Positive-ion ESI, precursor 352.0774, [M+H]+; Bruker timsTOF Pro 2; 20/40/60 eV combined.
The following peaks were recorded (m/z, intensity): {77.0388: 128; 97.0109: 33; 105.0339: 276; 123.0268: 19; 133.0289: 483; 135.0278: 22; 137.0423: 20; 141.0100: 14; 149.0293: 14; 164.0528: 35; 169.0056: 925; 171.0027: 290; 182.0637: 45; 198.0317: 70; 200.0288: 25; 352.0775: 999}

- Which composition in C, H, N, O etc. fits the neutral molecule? C17H18ClNO3S
- Identify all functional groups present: carboxylic acid; alcohol; tertiary amine; benzene ring; pyrrolidine; thiophene; aryl chloride
- Which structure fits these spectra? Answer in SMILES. O=C(O)c1cccc(CN2CC(CO)C(c3ccsc3)C2)c1Cl
